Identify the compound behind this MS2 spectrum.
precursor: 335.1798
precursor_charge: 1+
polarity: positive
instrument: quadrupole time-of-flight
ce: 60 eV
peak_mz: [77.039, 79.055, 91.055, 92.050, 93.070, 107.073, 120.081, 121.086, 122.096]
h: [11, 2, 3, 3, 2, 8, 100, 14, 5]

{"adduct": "[M+H]+", "formula": "C18H26N2O2S", "smiles": "Cc1ccc(CN2C3CC4CCC3(CS2(=O)=O)C4(C)C)c(C)n1"}
